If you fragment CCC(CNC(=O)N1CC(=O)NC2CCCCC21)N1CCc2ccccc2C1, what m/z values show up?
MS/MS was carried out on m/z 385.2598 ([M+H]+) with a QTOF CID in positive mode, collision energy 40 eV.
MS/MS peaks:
strong (>30%): 181.0980 [C9H13N2O2+] 252.1714 [C13H22N3O2+]
medium (5-30%): 81.0713 [C6H9+] 98.0976 [C6H12N+] 101.0355 [C3H5N2O2+] 127.0874 [C6H11N2O+] 127.1238 [C7H15N2+] 153.1032 [C8H13N2O+] 155.1188 [C8H15N2O+] 231.1503 [C14H19N2O+]
weak (<5%): 110.0975 [C7H12N+] 134.0969 [C9H12N+] 188.1440 [C13H18N+] 198.1243 [C9H16N3O2+]
CCS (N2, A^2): 200.2
